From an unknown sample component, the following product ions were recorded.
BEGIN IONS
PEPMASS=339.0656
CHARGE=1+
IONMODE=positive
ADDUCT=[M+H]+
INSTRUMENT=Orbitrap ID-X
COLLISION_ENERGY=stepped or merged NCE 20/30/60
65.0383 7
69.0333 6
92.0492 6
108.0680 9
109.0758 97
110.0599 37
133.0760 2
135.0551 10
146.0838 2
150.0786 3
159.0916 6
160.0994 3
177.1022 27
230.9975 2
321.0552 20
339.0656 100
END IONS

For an [M+H]+ ion, the uncharged species has mass 339.0656 - 1.0073 = 338.0583 Da.
My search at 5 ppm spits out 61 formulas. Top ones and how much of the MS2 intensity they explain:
C15H16ClN2O3P -1.1 ppm, 100%
C16H16Cl2N2O2 -1.7 ppm, 100%
C10H13F2N4O5P -2.5 ppm, 100%
C11H13ClF2N4O4 -3.0 ppm, 100%
Fragment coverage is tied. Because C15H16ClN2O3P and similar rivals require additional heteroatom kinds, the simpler C16H16Cl2N2O2 is chosen (-1.7 ppm; RDBE 9).
Peak-by-peak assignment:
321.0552 C16H15Cl2N2O+, loss of water (H2O)
177.1022 C10H13N2O+, loss of C6H4Cl2O
135.0551 C7H7N2O+, loss of C9H10Cl2O
109.0758 C6H9N2+, loss of C10H8Cl2O2
108.0680 C6H8N2+, loss of C10H9Cl2O2
Rough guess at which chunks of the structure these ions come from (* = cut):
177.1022 *CCCC(=O)Nc1ccc(C)cn1
135.0551 *C(=O)Nc1ccc(C)cn1
109.0758 *Nc1ccc(C)cn1
108.0680 *Nc1ccc(C)cn1
What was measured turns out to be n1cc(C)ccc1NC(=O)CCCOc1ccc(Cl)cc1Cl, i.e. C16H16Cl2N2O2.
